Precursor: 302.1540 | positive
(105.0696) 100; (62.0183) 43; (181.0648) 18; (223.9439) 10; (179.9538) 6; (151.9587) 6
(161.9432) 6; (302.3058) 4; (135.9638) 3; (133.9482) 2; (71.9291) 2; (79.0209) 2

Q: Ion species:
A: [M+H]+
Q: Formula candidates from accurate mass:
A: C21H19NO (+0.2 ppm), C13H21ClFN5 (-0.8 ppm), C8H18F3N7O2 (-2.3 ppm); 14 CHNOPSFCl formulas within 5 ppm
Q: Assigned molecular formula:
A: C21H19NO
Q: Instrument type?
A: Orbitrap ID-X
Q: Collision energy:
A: 30% (normalized)
